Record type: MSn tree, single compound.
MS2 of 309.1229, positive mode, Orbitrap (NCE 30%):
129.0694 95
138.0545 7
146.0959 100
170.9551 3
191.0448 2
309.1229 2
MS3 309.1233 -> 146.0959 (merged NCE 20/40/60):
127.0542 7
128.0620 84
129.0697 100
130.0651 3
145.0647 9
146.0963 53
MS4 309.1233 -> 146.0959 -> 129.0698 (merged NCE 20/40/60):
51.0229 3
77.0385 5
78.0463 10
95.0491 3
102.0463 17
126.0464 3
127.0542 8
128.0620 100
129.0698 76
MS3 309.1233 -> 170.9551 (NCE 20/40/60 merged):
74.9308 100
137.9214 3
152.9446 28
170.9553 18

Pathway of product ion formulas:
C18H17N2O3+ -(C8H5NO3)-> C10H12N+ -(H3N)-> C10H9+
ADDUCT	[M+H-H2O]+
FORMULA	C18H18N2O4
SMILES	O=C(NCC1(O)CCc2ccccc21)Nc1ccc2c(c1)OCO2
